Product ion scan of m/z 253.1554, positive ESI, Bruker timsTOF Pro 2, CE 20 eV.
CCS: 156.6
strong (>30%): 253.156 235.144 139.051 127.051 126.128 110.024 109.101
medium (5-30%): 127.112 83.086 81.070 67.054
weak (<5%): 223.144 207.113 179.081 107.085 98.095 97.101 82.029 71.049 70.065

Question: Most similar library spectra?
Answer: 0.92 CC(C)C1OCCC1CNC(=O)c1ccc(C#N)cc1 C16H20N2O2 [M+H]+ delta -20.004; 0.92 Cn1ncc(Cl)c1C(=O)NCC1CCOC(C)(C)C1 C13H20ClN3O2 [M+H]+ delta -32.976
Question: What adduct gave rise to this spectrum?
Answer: [M+H]+
Question: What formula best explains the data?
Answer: C13H20N2O3
Question: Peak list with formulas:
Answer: 139.051 C6H7N2O2+, 127.051 C5H7N2O2+, 126.128 C8H16N+, 110.024 C5H4NO2+, 109.101 C8H13+
Question: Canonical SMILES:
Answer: CC(C)C1OCCC1CNC(=O)Cc1ccon1
Question: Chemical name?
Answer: 2-(1,2-oxazol-3-yl)-N-{[(2R,3R)-2-(propan-2-yl)oxolan-3-yl]methyl}acetamide
